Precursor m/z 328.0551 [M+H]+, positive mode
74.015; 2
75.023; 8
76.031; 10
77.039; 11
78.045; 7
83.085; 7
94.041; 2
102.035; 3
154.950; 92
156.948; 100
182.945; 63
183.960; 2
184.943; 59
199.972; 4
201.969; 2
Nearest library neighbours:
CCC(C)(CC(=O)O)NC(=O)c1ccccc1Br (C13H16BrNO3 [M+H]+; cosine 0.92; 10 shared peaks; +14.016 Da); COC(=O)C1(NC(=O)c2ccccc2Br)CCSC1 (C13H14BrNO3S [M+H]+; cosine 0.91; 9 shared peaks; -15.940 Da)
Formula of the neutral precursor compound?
C14H18BrNO3
Major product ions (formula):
182.945 C7H4BrO+, 154.950 C6H4Br+, 77.039 C6H5+, 76.031 C6H4+, 75.023 C6H3+
Any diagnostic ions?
77.039 = phenyl
Elucidated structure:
CC(C)(NC(=O)c1ccccc1Br)C(C)(C)C(=O)O
Annotated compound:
3-[(2-bromophenyl)formamido]-2,2,3-trimethylbutanoic acid
Which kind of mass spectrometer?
Bruker timsTOF Pro 2
Energy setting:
60 eV
Collision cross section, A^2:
160.8
